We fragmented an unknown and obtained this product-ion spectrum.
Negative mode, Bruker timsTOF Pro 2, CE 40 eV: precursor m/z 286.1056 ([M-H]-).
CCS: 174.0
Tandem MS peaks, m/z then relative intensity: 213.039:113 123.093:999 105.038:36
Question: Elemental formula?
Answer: C12H21N3OS2
Question: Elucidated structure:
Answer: CC(C)(O)CSc1nnc(NC2CCCCC2)s1
